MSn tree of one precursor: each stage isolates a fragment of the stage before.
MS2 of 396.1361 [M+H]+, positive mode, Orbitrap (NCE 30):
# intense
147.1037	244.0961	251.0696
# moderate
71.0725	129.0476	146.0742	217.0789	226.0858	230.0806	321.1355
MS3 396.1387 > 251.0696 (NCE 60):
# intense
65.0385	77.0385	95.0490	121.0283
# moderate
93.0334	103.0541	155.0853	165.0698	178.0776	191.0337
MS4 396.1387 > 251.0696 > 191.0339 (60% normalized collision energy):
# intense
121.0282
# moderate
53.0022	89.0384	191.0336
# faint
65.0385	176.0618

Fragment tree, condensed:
C21H22N3O3S+ -(C5H11N3S)-> C16H11O3+
Question: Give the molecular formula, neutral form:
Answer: C21H21N3O3S
Question: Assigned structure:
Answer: CCC(CC(c1ccccc1)c1c(O)c2ccccc2oc1=O)=NNC(N)=S
